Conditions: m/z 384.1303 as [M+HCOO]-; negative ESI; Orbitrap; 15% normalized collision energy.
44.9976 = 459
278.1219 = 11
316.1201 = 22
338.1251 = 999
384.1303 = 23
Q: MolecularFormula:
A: C17H25NO2S2
Q: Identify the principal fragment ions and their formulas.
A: 338.1251 C17H24NO2S2-
Q: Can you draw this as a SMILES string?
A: CC(C)(C)c1ccc(C(=O)NCC2(O)CSCCSC2)cc1
